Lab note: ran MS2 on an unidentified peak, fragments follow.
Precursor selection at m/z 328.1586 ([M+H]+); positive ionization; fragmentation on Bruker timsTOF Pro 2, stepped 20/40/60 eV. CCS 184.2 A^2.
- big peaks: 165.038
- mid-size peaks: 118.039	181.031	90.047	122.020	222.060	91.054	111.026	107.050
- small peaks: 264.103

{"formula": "C16H25NO4S", "smiles": "O(C)c1ccccc1CCN(C)S(=O)(=O)CC1CCOCC1"}
